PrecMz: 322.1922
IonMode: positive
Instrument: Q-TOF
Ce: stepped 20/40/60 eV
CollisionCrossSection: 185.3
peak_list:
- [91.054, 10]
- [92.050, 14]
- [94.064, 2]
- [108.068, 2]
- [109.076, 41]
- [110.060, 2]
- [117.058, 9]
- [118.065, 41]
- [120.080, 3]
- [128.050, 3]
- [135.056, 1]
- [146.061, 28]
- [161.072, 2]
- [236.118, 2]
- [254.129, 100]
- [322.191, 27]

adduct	[M+H]+
formula	C20H23N3O
smiles	O=C(Nc1cccc(NC2CCCC2)c1)C1CC1c1cccnc1
